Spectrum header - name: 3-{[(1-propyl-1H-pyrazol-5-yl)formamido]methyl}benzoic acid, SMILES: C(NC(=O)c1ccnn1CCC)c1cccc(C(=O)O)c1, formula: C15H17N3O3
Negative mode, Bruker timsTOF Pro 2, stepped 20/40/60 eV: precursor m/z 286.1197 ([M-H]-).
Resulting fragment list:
#mass/charge  relative abundance  assignment
286.1204  100  C15H16N3O3-
242.1304  64  C14H16N3O-
152.0829  54  C7H10N3O-
200.0832  25  C11H10N3O-
109.0775  18  C6H9N2-
104.0510  15  C7H6N-
132.0452  8  C8H6NO-
82.0669  8
67.0310  8  C3H3N2-
176.0351  5  C9H6NO3-
135.0567  5  C7H7N2O-
Collision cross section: 177.4
